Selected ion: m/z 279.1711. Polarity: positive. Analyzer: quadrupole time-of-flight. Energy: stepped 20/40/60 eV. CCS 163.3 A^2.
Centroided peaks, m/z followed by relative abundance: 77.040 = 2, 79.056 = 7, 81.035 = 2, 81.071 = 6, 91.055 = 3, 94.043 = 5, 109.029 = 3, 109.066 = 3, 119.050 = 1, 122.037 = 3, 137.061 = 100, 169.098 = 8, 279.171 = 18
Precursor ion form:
[M+H]+
Best-fit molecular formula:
C15H22N2O3
In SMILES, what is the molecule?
CC(C)c1occc1C(=O)N1CCC(C(=O)N(C)C)C1
